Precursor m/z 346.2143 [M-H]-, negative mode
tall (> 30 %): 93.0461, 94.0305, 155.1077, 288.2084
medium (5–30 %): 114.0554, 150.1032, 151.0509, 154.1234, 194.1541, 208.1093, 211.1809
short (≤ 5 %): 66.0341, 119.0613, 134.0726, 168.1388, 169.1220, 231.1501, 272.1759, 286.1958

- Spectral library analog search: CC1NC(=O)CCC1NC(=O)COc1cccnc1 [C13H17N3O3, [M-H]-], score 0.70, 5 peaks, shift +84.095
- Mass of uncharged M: 347.2209
- Formula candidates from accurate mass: C12H29N9OS (0.0 ppm), C19H29N3O3 (+2.0 ppm), C14H29F4N3O2 (+5.7 ppm), C19H32ClF2N (+7.0 ppm); 20 CHNOPSFCl formulas within 10 ppm
- From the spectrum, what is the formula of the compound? C19H29N3O3
- What's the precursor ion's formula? C19H28N3O3-
- Enter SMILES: CC(CNC(=O)C1CCC(C)(C)CC1)NC(=O)COc1cccnc1
- Which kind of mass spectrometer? Bruker timsTOF Pro 2
- CE: 40 eV
- CCS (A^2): 186.4
